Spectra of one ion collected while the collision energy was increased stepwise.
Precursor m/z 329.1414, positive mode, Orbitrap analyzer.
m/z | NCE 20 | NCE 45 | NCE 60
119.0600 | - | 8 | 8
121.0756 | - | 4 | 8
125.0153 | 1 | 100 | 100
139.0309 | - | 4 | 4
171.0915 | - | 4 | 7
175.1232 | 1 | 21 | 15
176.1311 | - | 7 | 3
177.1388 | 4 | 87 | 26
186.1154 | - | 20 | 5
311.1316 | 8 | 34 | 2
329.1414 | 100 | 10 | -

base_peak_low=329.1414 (C19H22ClN2O+); base_peak_high=125.0153 (C7H6Cl+)
Q: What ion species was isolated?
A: [M+H]+
Q: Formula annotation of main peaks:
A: 311.1316 C19H20ClN2+, 186.1154 C12H14N2+, 177.1388 C11H17N2+, 175.1232 C11H15N2+, 125.0153 C7H6Cl+
Q: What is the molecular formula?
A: C19H21ClN2O
Q: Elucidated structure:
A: c1cc(CC(=O)Nc2ccccc2N2CCCCC2)ccc1Cl
